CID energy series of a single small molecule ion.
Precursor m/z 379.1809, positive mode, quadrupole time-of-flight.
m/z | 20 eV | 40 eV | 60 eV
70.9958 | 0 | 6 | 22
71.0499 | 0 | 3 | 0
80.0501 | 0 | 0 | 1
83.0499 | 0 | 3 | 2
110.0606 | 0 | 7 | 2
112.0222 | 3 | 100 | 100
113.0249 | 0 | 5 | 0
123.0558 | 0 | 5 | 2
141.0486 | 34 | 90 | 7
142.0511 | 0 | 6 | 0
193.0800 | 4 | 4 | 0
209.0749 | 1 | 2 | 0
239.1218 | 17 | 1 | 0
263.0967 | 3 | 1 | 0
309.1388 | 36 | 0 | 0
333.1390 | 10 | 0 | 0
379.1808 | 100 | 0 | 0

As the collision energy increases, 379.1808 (C18H27N4O3S+) gives way to 112.0222 (C5H6NS+) as the dominant ion.
Precursor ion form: [M+H]+. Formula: C18H26N4O3S. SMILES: CCOC1(c2nc(C3CCCO3)no2)CCN(Cc2csc(C)n2)CC1. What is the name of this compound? 4-ethoxy-1-[(2-methyl-1,3-thiazol-4-yl)methyl]-4-{3-[(2R)-oxolan-2-yl]-1,2,4-oxadiazol-5-yl}piperidine.
